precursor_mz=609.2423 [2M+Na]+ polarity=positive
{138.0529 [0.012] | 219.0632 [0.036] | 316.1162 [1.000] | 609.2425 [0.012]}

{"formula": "C15H19NO5", "fragments": "316.1162 C15H19NNaO5+", "smiles": "O=C(O)C1CCCN1C(=O)Cc1c(OC)cccc1OC", "name": "(2R)-1-[2-(2,6-dimethoxyphenyl)acetyl]pyrrolidine-2-carboxylic acid", "instrument": "Bruker timsTOF Pro 2", "collision_energy": "stepped 20/40/60 eV", "ccs": "227.2"}
